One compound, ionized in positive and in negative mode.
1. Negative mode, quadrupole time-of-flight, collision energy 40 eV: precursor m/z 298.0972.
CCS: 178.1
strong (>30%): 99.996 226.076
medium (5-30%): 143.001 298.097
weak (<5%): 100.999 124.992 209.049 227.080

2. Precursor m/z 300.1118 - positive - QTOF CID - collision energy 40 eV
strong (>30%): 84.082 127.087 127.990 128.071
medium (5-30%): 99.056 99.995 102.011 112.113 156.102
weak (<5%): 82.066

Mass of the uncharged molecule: 299.1045 from 298.0972 as [M-H]-, 299.1045 from 300.1118 as [M+H]+.
Formula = C13H18ClN3O3
Fragments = from the [M+H]+ precursor, 156.102 C8H14NO2+, 128.071 C6H10NO2+, 127.990 C5H3ClNO+, 127.087 C6H11N2O+, 84.082 C5H10N+
Smiles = C1CN(C(=O)OCC)CCC1NC(=O)c1cc(Cl)c[nH]1
